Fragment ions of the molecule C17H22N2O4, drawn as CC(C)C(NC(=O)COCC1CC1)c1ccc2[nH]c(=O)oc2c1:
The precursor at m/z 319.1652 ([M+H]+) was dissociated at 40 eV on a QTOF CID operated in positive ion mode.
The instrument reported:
104.049  75;
119.087  82;
148.039  999;
190.083  69
